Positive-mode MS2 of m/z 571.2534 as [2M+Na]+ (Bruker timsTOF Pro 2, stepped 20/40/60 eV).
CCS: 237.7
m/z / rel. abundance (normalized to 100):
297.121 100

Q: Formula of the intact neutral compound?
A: C15H18N2O3
Q: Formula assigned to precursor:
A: C30H36N4NaO6+
Q: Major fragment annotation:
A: 297.121 C15H18N2NaO3+
